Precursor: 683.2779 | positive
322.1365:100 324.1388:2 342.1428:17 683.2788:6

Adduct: [2M+H]+
Formula: C16H18F3N3O2
Name: 5-{4-[4-(trifluoromethyl)phenyl]piperazine-1-carbonyl}pyrrolidin-2-one
Smiles: O=C1CCC(C(=O)N2CCN(c3ccc(C(F)(F)F)cc3)CC2)N1
Instrument: Bruker timsTOF Pro 2
Collision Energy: 20 eV
Ccs: 247.6
